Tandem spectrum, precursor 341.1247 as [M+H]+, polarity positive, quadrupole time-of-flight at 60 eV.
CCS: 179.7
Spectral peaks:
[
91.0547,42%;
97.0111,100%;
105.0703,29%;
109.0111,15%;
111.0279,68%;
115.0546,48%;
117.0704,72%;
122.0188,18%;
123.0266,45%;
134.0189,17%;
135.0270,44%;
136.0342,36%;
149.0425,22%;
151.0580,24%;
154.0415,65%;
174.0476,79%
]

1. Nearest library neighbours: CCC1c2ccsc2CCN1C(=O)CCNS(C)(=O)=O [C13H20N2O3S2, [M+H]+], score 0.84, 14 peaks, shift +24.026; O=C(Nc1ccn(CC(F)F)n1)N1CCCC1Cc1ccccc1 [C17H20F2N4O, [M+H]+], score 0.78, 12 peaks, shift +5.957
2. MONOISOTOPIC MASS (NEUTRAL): 340.1169
3. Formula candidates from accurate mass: C15H18F2N4OS (+1.4 ppm), C12H19F3N4O2S (-1.9 ppm), C11H17N8O3P (+3.8 ppm), C16H27Cl2FS (-6.0 ppm), C17H21FO4S (+8.7 ppm); 74 CHNOPSFCl formulas within 10 ppm
4. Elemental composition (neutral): C15H18F2N4OS
5. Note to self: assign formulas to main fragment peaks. 174.0476 C6H6F2N3O+, 154.0415 C6H5FN3O+, 151.0580 C9H11S+, 149.0425 C9H9S+, 123.0266 C7H7S+, 109.0111 C6H5S+, 97.0111 C5H5S+
6. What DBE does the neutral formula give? 8
7. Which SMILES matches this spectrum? CCC1c2ccsc2CCN1C(=O)Nc1ccn(CC(F)F)n1
